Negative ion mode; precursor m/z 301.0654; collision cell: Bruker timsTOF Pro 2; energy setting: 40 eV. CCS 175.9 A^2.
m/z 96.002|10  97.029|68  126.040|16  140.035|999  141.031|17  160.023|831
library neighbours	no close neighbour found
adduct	[M-H]-
neutral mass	302.0725
formula	C15H14N2O3S
precursor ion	C15H13N2O3S-
smiles	O=C(NC1CC(C(=O)O)C1)c1cnc(-c2ccccc2)s1
